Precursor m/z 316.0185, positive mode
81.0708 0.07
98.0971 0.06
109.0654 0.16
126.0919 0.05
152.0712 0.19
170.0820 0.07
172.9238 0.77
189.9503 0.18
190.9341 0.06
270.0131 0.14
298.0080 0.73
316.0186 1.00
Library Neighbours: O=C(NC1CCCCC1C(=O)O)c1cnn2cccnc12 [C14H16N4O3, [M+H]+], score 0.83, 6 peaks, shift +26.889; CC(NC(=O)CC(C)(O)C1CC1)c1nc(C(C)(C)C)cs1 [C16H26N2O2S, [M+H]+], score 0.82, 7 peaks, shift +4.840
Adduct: [M+H]+
Formula: C12H14BrNO4
Fragments: 298.0080 C12H13BrNO3+, 270.0131 C11H13BrNO2+, 189.9503 C5H5BrNO2+, 172.9238 C5H2BrO2+, 170.0820 C8H12NO3+, 152.0712 C8H10NO2+, 109.0654 C7H9O+, 81.0708 C6H9+
Groups: carboxylic acid, amide, piperidine, furan, aryl bromide
Smiles: CC1CCC(C(=O)O)CN1C(=O)c1occc1Br
Instrument: Bruker timsTOF Pro 2
Collision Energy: 20 eV
